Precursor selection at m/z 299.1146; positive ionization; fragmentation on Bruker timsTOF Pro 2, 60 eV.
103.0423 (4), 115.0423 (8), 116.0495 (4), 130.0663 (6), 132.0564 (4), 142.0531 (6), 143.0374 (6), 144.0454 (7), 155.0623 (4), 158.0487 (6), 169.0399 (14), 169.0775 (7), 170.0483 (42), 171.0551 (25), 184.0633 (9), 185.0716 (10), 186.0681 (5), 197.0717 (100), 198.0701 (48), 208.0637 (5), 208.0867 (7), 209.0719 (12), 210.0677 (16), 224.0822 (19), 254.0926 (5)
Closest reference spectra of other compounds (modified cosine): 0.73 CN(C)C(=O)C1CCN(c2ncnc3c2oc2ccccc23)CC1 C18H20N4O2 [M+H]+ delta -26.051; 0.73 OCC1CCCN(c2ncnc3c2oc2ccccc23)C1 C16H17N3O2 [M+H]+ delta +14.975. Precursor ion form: [M+H]+. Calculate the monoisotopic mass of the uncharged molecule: 298.1066. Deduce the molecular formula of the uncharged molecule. C15H14N4O3. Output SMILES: NC(=O)C1COCCN1c1ncnc2c1oc1ccccc12.
